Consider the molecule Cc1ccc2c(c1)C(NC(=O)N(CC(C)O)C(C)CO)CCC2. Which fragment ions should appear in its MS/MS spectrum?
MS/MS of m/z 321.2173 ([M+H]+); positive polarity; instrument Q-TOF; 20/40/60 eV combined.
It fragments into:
- 98.097 : 6
- 105.070 : 13
- 115.055 : 2
- 116.108 : 20
- 117.071 : 4
- 129.071 : 3
- 130.078 : 9
- 134.119 : 100
- 142.087 : 2
- 143.087 : 2
- 145.102 : 48
- 160.098 : 8
- 177.124 : 8
